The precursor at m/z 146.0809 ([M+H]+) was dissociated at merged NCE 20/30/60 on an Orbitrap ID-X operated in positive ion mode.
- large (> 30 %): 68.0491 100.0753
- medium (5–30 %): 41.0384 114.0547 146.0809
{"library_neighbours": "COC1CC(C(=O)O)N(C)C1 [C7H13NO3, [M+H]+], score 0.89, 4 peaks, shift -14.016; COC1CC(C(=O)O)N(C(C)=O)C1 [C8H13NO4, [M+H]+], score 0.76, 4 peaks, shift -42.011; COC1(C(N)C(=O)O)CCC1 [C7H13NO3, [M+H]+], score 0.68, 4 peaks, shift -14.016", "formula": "C6H11NO3", "precursor_ion": "C6H12NO3+", "groups": "carboxylic acid; methoxy; secondary amine; pyrrolidine", "smiles": "COC1CNC(C(=O)O)C1", "name": "(2s,4r)-4-methoxyproline"}
